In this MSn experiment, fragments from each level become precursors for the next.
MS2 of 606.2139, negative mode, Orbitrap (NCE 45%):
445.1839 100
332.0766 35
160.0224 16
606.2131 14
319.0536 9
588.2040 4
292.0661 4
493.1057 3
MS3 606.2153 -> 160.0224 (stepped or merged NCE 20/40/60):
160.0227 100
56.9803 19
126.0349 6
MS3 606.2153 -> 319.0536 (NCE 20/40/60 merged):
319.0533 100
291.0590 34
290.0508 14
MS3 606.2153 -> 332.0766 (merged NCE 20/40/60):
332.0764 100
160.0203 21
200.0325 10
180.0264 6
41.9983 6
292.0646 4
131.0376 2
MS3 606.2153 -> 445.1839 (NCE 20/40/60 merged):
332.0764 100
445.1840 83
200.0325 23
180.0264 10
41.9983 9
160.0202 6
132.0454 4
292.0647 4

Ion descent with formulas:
C32H31F3N5O2S- -(C23H25F3N4O2)-> C9H6NS-
C32H31F3N5O2S- -(C14H20F3N3)-> C18H11N2O2S-
Q: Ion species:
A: [M-H]-
Q: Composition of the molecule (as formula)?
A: C32H32F3N5O2S
Q: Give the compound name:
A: ALW-II-41-27
Q: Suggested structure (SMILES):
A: CCN1CCN(Cc2ccc(NC(=O)c3ccc(C)c(NC(=O)c4cncc(-c5cccs5)c4)c3)cc2C(F)(F)F)CC1
